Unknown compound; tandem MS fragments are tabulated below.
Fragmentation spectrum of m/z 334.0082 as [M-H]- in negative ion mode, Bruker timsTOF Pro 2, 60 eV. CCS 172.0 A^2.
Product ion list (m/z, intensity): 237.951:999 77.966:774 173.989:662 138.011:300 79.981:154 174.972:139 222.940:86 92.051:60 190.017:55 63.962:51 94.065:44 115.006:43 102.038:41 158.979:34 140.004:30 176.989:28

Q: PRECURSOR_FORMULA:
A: C13H14Cl2NO3S-
Q: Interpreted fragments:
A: 237.951 C7H6Cl2NO2S-; 79.981 H2NO2S-; 77.966 NO2S-
Q: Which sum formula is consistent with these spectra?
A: C13H15Cl2NO3S
Q: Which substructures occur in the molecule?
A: alcohol; sulfonamide; benzene ring; aryl chloride
Q: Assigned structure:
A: Cc1c(Cl)cc(S(=O)(=O)NC2C=CC(CO)C2)cc1Cl
